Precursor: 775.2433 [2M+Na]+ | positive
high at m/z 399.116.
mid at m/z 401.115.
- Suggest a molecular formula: C19H21FN2O3S
- From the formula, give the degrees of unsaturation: 10
- Instrument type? Bruker timsTOF Pro 2
- Energy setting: 40 eV
- CCS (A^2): 268.3
